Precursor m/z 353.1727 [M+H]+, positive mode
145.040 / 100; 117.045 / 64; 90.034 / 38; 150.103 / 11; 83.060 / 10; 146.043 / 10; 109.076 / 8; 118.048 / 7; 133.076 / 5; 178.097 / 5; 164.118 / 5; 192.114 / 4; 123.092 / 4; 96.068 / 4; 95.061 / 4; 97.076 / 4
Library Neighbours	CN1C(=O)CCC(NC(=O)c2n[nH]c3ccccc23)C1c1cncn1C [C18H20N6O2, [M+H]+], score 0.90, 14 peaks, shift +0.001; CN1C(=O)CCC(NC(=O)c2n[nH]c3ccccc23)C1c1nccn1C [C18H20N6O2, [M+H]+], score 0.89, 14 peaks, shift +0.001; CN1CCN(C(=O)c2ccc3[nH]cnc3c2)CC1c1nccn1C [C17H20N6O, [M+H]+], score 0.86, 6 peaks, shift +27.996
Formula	C18H20N6O2
Fragments	178.097 C9H12N3O+, 150.103 C8H12N3+, 145.040 C8H5N2O+, 133.076 C8H9N2+, 117.045 C7H5N2+, 109.076 C6H9N2+, 90.034 C6H4N+, 83.060 C4H7N2+
Smiles	c1cc(C(=O)NC2CCC(=O)N(C)C2c2nccn2C)c2[nH]ncc2c1
Instrument	Bruker timsTOF Pro 2
Collision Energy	60 eV
Ccs	184.2
